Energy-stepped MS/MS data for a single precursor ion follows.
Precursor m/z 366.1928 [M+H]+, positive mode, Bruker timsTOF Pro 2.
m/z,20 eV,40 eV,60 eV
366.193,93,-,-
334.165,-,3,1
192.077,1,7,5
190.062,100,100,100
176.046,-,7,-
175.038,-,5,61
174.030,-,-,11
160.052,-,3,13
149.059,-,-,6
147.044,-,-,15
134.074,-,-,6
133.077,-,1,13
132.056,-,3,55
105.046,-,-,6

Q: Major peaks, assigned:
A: 190.062 C9H8N3O2+, 175.038 C8H5N3O2+, 174.030 C8H4N3O2+, 160.052 C8H6N3O+, 133.077 C8H9N2+, 132.056 C7H6N3+
Q: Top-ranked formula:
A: C20H23N5O2
Q: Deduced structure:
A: COc1c(C(=O)N2CC(C)CN(C)c3ccccc32)cnc2c1cnn2C
